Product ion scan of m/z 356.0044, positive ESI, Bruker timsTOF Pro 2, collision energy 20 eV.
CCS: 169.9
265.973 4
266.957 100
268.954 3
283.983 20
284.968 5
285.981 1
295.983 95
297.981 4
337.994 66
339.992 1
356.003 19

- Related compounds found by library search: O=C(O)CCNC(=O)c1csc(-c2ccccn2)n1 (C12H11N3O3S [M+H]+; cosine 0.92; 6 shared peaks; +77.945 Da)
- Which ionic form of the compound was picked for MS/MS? [M+H]+
- Formula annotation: C13H11BrFN3O3
- Major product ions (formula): 337.994 C13H10BrFN3O2+; 295.983 C11H8BrFN3O+; 283.983 C10H8BrFN3O+; 266.957 C10H5BrFN2O+; 265.973 C10H6BrFN3+
- Structural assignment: O=C(O)CCNC(=O)c1nn(-c2ccc(F)cc2)cc1Br
